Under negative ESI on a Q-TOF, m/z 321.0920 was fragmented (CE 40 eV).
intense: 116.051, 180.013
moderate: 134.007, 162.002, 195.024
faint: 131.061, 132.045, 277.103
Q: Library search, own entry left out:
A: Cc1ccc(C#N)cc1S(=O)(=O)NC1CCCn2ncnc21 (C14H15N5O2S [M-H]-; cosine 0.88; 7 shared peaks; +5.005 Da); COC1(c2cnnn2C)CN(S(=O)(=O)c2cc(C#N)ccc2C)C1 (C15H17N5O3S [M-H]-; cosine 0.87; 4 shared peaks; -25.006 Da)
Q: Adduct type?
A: [M-H]-
Q: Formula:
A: C15H18N2O4S
Q: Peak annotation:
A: 180.013 C8H6NO2S-, 162.002 C8H4NOS-, 116.051 C8H6N-
Q: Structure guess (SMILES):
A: Cc1ccc(C#N)cc1S(=O)(=O)N1CCC(C(=O)O)C(C)C1
Q: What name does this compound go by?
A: 1-(5-cyano-2-methylbenzenesulfonyl)-3-methylpiperidine-4-carboxylic acid
